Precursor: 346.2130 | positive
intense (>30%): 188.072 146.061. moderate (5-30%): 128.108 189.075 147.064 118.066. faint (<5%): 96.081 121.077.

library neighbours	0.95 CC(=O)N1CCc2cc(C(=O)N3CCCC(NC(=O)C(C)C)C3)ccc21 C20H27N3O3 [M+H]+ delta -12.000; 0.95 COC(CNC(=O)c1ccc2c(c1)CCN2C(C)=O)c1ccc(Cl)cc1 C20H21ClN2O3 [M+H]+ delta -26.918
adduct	[M+H]+
formula	C19H27N3O3
groups	amide; methoxy; tertiary amine; benzene ring; pyrrolidine
smiles	c12ccc(C(=O)N(C)CC3CC(OC)CN3C)cc1CCN2C(C)=O
name	1-acetyl-N-{[(2S,4S)-4-methoxy-1-methylpyrrolidin-2-yl]methyl}-N-methyl-2,3-dihydro-1H-indole-5-carboxamide
instrument	Bruker timsTOF Pro 2
collision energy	40 eV
ccs	187.4
